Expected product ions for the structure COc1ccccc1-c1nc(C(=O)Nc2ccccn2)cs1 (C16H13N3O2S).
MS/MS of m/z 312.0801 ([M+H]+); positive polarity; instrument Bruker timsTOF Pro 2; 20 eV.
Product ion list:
312.081 75 C16H14N3O2S+
294.070 6 C16H12N3OS+
236.038 2
220.025 6
218.028 100 C11H8NO2S+
192.048 2 C10H10NOS+
